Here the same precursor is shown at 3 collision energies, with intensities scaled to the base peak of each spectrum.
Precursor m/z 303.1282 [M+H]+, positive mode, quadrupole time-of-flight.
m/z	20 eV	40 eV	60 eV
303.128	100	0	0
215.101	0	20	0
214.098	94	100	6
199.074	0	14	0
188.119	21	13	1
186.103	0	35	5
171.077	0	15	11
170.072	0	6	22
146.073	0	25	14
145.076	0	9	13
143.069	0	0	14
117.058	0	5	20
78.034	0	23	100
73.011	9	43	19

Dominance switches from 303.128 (C15H19N4OS+) to 78.034 (C5H4N+) across the collision energy range.
Question: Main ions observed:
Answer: 214.098 C12H12N3O+; 199.074 C11H9N3O+; 188.119 C11H14N3+; 186.103 C11H12N3+; 170.072 C10H8N3+; 78.034 C5H4N+; 73.011 C3H5S+
Question: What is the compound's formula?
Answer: C15H18N4OS
Question: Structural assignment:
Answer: CC(C)c1c(C(=O)NC2CSC2)cnn1-c1ccccn1
